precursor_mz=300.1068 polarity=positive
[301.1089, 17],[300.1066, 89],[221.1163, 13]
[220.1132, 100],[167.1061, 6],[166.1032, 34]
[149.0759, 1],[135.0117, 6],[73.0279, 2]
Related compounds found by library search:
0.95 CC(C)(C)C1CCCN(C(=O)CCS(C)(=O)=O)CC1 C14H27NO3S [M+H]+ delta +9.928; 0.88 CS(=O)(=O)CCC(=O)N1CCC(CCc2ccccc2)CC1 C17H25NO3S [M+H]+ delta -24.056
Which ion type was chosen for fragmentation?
[M+H]+
Formula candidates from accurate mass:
C12H12F3N5O (+0.4 ppm), C14H18FNO3S (+1.3 ppm), C7H15F2N7O2S (+6.4 ppm), C10H18FNO8 (-7.1 ppm); 34 CHNOPSFCl formulas within 10 ppm
What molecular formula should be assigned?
C14H18FNO3S
Note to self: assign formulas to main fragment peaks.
220.1132 C13H15FNO+, 166.1032 C10H13FN+, 135.0117 C4H7O3S+
From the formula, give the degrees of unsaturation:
6
Write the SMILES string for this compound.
C1(c2cccc(F)c2)CCN(C(=O)CCS(C)(=O)=O)C1
Name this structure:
1-[3-(3-fluorophenyl)pyrrolidin-1-yl]-3-methanesulfonylpropan-1-one
MS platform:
Bruker timsTOF Pro 2
Which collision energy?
20 eV
Collision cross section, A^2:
168.8
